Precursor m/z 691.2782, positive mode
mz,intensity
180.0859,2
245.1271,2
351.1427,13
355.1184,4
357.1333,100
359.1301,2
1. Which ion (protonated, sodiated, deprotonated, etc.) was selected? [2M+Na]+
2. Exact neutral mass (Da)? 334.1441
3. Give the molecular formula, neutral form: C16H19FN4O3
4. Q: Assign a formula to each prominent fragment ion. 357.1333 C16H19FN4NaO3+
5. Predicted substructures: amide, methoxy, benzene ring, pyrrolidine, aryl fluoride
6. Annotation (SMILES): COC1CN(C(=O)CCOc2ccccc2F)CC1c1c[nH]nn1
7. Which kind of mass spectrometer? Bruker timsTOF Pro 2
8. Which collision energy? 20/40/60 eV combined
9. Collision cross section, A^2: 247.6
